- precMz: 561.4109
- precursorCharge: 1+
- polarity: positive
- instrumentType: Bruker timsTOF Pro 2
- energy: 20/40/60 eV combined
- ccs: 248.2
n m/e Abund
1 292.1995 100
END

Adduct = [2M+Na]+
Formula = C14H27N3O2
Precursor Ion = C28H54N6NaO4+
Fragments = 292.1995 C14H27N3NaO2+
